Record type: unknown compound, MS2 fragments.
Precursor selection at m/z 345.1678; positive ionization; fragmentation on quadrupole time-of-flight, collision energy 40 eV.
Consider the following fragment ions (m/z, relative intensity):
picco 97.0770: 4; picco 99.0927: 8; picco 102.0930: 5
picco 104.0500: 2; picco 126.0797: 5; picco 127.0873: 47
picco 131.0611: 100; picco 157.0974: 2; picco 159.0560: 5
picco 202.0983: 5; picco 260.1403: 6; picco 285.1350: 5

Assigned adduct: [M+H]+. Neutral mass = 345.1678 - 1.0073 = 344.1605 Da.
Only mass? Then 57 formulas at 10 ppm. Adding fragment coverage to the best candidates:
C13H21FN6O4 -0.9 ppm, 95%
C16H20N6O3 +2.4 ppm, 100%
C14H17FN10 -4.8 ppm, 94%
C11H21ClN10O +4.9 ppm, 95%
C10H21N10O2P +5.4 ppm, 100%
Candidate C16H20N6O3 preferred (+2.4 ppm, RDBE 10); candidates such as C10H21N10O2P achieve the same coverage only with more heteroatom kinds.
My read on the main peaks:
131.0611 C8H7N2+, loss of C8H14N4O3
127.0873 C6H11N2O+, loss of C10H10N4O2
102.0930 C5H12NO+, loss of C11H9N5O2
99.0927 C5H11N2+, loss of C11H10N4O3
97.0770 C5H9N2+, loss of C11H12N4O3
Substructure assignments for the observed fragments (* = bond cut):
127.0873 *CCN1CCN(*)CC1=O
102.0930 *CCN(*)CCOC
Taken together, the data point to COCCN1CCN(C(=O)Cc2ccc(-n3cnnn3)cc2)CC1=O (C16H20N6O3).
